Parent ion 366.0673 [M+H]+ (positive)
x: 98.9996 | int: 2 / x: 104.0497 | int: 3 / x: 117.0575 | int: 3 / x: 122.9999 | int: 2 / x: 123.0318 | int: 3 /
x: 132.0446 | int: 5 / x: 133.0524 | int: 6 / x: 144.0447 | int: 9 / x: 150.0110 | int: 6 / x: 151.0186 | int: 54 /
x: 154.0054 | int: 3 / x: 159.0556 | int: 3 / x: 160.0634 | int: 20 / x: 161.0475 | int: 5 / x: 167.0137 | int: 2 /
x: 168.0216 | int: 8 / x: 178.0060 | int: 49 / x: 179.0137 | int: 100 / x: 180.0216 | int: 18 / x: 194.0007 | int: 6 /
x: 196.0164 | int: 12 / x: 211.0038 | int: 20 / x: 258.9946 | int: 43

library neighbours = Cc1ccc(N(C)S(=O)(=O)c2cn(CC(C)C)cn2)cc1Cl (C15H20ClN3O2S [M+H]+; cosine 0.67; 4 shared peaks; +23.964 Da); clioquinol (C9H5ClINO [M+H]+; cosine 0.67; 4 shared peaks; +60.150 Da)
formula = C16H16ClN3O3S
precursor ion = C16H17ClN3O3S+
fragments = 258.9946 C9H8ClN2O3S+; 180.0216 C9H7ClNO+; 178.0060 C9H5ClNO+
rdbe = 10
class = Benzodiazines
smiles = Cc1ccccc1N1C(=O)c2cc(S(N)(=O)=O)c(Cl)cc2NC1C
name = BIDD:GT0410
instrument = Orbitrap ID-X
collision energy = NCE 60
